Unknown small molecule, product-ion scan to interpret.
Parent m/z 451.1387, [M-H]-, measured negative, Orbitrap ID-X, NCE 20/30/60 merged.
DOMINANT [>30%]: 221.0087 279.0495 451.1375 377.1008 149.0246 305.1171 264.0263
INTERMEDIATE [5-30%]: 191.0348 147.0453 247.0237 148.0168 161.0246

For [M-H]- the neutral molecule weighs 451.1387 + 1.0073 = 452.1460.
Formula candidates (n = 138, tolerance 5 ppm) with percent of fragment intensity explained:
C19H25N4O7P -0.2 ppm, 100%
C20H25ClN4O6 -0.6 ppm, 100%
C25H24O8 -2.5 ppm, 100%
Rather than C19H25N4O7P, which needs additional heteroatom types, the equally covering C25H24O8 is selected (-2.5 ppm, RDBE 14).
Fragment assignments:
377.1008 C22H17O6-, loss of C3H6O2 (methyl acetate or propionic acid)
305.1171 C20H17O3-, loss of C5H6O5
279.0495 C13H11O7-, loss of C12H12O
264.0263 C12H8O7-, loss of C13H15O
247.0237 C12H7O6-, loss of C13H16O2
191.0348 C10H7O4-, loss of C15H16O4
149.0246 C8H5O3-, loss of C17H18O5
148.0168 C8H4O3-, loss of C17H19O5
147.0453 C9H7O2-, loss of C16H16O6
Putative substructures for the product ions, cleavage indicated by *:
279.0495 *C1(C(=O)OC)OC(=O)C(OC)=C1c1ccc(O)c(O)c1
191.0348 *C(=O)C(OC)=C(*)c1ccc(O)c(O)c1
Conclusion: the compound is COC(=O)C1(Cc2ccc3c(c2)C=CC(C)(C)O3)OC(=O)C(OC)=C1c1ccc(O)c(O)c1, formula C25H24O8.
Likely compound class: Benzopyrans / 1-benzopyrans
